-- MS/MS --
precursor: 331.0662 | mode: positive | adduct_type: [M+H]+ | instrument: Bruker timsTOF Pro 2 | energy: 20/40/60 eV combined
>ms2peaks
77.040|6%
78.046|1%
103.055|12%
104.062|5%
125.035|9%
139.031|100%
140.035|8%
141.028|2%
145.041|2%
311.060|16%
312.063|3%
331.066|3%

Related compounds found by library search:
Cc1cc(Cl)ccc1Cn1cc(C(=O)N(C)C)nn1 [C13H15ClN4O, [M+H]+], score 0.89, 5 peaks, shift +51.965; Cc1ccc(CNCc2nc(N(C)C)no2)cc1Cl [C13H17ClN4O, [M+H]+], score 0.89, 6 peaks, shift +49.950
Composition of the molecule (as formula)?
C14H13ClF2N2O3
Give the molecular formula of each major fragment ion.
311.060 C14H13ClFN2O3+; 125.035 C5H5N2O2+
What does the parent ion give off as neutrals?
FH (hydrogen fluoride) to 311.060
SMILES:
Cc1cccc(CC(=O)Nc2c(OC(F)F)noc2C)c1Cl
